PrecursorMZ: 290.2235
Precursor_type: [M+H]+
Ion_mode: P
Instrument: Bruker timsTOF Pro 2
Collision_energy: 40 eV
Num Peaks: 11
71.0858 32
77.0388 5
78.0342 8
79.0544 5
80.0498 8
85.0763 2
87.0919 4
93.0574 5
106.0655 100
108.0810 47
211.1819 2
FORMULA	C17H27N3O
NAME	2,2-dimethyl-1-{4-[1-(pyridin-3-yl)ethyl]piperazin-1-yl}butan-1-one
SMILES	C1CN(C(=O)C(C)(C)CC)CCN1C(C)c1cccnc1
